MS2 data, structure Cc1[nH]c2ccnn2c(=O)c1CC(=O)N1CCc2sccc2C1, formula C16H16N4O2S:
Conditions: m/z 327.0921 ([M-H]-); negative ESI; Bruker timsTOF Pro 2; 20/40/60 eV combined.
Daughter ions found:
       mz Abundance     label
 106.0405         2   C5H4N3-
 132.0454         9
 132.0563         3   C7H6N3-
 160.0515        55  C8H6N3O-
 188.0465        99 C9H6N3O2-
 327.0918       100 C16H15N4O2S-
